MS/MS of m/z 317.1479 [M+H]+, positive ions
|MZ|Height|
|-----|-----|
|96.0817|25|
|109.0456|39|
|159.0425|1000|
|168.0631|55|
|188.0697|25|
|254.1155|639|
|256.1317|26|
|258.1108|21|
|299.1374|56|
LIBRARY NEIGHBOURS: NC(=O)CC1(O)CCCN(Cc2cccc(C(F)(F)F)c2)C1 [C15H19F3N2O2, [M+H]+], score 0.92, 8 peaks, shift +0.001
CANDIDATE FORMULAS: C16H23F2O2P (+0.8 ppm), C12H20F4N2O3 (-1.2 ppm), C15H19F3N2O2 (+2.4 ppm), C10H20ClF3N6 (+5.1 ppm), C17H26ClFS (-6.8 ppm); 42 CHNOPSFCl formulas within 10 ppm
FORMULA: C15H19F3N2O2
FRAGMENTS: 299.1374 C15H18F3N2O+, 254.1155 C14H15F3N+, 159.0425 C8H6F3+
SMILES: NC(=O)CC1(O)CCCN(Cc2ccccc2C(F)(F)F)C1
INSTRUMENT: Bruker timsTOF Pro 2
COLLISION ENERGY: 40 eV
CCS: 163.2
